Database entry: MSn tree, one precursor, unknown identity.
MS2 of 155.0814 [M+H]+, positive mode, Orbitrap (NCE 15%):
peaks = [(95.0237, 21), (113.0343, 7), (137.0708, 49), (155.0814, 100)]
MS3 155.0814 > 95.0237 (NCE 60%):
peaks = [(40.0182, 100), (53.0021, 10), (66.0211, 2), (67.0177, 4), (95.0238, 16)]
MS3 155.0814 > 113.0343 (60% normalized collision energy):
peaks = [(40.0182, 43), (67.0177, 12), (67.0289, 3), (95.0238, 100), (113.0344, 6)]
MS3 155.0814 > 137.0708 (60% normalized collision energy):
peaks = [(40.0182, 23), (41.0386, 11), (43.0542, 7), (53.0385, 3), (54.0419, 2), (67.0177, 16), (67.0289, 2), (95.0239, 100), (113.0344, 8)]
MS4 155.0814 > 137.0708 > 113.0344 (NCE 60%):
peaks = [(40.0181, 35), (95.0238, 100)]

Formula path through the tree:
C7H11N2O2+ -(C3H8O)-> C4H3N2O+
C7H11N2O2+ -(C3H6)-> C4H5N2O2+
C7H11N2O2+ -(H2O)-> C7H9N2O+
formula: C7H10N2O2
smiles: CC(C)n1ccc(C(=O)O)n1
